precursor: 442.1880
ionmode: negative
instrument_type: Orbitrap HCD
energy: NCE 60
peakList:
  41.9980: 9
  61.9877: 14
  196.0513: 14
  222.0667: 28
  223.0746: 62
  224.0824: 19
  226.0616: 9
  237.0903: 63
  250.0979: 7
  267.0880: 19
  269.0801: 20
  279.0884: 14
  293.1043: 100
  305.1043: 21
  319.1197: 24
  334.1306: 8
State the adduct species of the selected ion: [M-H]-. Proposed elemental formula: C25H25N5O3. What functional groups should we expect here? amide, methoxy, aniline nitrogen, benzene ring, pyridine, piperazine, pyrazole. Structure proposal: COc1ccccc1N1CCN(C(=O)c2c[nH]c3c(c(C)nn3-c3ccccc3)c2=O)CC1.
